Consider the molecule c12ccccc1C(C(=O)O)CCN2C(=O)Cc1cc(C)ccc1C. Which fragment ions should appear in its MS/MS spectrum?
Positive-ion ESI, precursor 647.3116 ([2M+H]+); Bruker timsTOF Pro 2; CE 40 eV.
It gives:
**TALL** 178.087 [C10H12NO2+], 324.161 [C20H22NO3+]
**MEDIUM** 119.086 [C9H11+], 132.082 [C9H10N+]
